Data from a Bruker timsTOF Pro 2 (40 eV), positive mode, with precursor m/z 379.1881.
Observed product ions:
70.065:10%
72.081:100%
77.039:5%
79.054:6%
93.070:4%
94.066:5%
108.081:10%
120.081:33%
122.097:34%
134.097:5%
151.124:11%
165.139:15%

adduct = [M+H]+
formula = C20H22N6O2
groups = tertiary amine, benzene ring, furan
smiles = CN(C)CCn1nnc2c1CC(c1nc(-c3cc4ccccc4o3)no1)CC2
